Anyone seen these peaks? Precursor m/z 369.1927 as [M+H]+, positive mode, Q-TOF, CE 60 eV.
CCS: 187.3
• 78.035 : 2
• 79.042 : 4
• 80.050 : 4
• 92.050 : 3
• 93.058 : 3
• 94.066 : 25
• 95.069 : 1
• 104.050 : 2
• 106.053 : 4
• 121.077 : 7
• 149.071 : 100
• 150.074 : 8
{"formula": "C20H24N4O3", "fragments": "149.071 C8H9N2O+, 121.077 C7H9N2+, 106.053 C6H6N2+, 80.050 C5H6N+, 79.042 C5H5N+", "groups": "amide, benzene ring, pyridine, morpholine", "smiles": "Cc1ccc(NC(=O)c2ccc(N(C)C)nc2)cc1C(=O)N1CCOCC1"}
